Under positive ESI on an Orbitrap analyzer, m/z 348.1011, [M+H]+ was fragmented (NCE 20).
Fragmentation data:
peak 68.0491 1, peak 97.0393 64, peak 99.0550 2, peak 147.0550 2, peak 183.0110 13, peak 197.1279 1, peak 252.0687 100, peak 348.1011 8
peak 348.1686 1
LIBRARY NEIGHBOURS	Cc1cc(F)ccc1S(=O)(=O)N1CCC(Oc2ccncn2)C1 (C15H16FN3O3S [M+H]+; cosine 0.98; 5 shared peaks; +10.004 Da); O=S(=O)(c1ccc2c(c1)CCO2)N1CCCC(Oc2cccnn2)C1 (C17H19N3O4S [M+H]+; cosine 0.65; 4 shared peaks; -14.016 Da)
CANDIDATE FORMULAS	C16H17N3O4S (-0.4 ppm), C15H19ClFNO5 (+0.7 ppm), C9H23ClN5O3PS (-2.7 ppm), C9H14F5N7S (-3.8 ppm); 43 CHNOPSFCl formulas within 5 ppm
FORMULA	C16H17N3O4S
FRAGMENTS	252.0687 C12H14NO3S+; 183.0110 C8H7O3S+; 97.0393 C4H5N2O+
SMILES	CC(=O)c1ccc(S(=O)(=O)N2CCC(Oc3ncccn3)C2)cc1
